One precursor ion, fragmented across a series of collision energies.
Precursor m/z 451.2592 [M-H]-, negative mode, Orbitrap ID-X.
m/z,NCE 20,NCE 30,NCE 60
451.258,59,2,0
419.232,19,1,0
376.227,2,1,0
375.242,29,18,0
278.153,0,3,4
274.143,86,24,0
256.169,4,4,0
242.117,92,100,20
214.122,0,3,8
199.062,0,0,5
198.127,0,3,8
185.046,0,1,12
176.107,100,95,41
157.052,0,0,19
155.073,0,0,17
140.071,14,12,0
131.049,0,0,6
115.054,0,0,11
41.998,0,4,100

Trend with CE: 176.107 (C11H14NO-) dominant early, 41.998 (CNO-) dominant late.
1. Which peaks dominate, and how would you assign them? 419.232 C26H31N2O3-, 274.143 C16H20NO3-, 242.117 C15H16NO2-, 176.107 C11H14NO-, 140.071 C7H10NO2-, 115.054 C9H7-, 41.998 CNO-
2. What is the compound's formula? C27H36N2O4
3. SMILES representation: COC(=O)C(CC(C)C)NC(=O)C(Cc1ccccc1)NC(=O)c1ccc(C(C)(C)C)cc1
